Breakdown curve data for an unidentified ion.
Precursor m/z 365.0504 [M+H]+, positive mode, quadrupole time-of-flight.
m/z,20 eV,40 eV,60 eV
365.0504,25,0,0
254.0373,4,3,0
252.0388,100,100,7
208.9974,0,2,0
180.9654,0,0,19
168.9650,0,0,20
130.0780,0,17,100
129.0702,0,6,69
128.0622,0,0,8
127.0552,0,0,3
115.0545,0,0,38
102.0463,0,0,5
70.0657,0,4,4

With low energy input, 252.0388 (C12H15BrN+) is the prominent product ion; with high energy input, 130.0780 (C10H10+) is.
1. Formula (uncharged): C16H17BrN2O3
2. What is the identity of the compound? 2-{[4-(2-bromophenyl)piperidin-1-yl]methyl}-1,3-oxazole-4-carboxylic acid
3. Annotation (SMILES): O=C(O)c1coc(CN2CCC(c3ccccc3Br)CC2)n1
